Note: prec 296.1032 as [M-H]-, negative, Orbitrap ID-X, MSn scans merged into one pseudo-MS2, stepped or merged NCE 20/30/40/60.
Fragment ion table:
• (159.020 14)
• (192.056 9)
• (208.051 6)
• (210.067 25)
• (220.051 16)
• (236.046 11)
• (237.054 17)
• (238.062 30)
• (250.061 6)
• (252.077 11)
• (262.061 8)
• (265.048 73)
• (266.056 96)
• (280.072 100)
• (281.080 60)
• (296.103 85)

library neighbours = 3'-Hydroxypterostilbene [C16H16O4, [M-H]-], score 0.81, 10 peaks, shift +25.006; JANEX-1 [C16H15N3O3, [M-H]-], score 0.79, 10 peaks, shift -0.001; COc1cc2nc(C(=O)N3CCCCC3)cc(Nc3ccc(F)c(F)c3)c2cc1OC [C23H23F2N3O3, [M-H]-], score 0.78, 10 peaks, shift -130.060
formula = C16H15N3O3
fragments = 280.072 C15H10N3O3-; 266.056 C14H8N3O3-; 265.048 C14H7N3O3-
class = Organoheterocyclic compounds > Diazanaphthalenes > Benzodiazines
smiles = COc1cc2ncnc(Nc3cccc(O)c3)c2cc1OC
name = whi-p180
